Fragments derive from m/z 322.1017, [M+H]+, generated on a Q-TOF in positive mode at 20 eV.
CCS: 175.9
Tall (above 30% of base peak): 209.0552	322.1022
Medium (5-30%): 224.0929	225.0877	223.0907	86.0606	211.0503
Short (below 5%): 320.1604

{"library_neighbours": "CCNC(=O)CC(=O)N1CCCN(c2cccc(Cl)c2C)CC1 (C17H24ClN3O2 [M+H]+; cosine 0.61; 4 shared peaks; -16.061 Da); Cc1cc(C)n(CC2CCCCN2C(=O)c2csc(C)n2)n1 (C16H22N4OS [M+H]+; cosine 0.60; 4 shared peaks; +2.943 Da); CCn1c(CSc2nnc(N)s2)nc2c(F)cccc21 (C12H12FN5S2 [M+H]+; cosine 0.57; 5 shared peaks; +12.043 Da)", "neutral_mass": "321.0947", "formula": "C15H16FN3O2S", "rdbe": "9", "groups": "amide, alcohol, secondary amine, benzene ring, pyrrolidine, thiazole, aryl fluoride", "smiles": "c1(C)sc(NC(=O)C2CC(O)CN2)nc1-c1ccc(F)cc1"}
